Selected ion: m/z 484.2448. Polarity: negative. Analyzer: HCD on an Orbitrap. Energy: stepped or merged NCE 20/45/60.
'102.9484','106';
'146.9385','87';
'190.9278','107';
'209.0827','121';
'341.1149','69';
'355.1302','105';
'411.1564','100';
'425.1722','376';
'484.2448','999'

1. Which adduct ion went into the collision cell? [M-H]-
2. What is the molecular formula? C27H31N7O2
3. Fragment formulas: 425.1722 C24H21N6O2-, 411.1564 C23H19N6O2-, 355.1302 C20H15N6O-, 209.0827 C12H9N4-
4. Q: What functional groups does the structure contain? amide, methoxy, tertiary amine, aniline nitrogen, benzene ring, indole, pyrimidine
5. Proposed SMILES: C=CC(=O)Nc1cc(Nc2nccc(-c3c[nH]c4ccccc34)n2)c(OC)cc1N(C)CCN(C)C
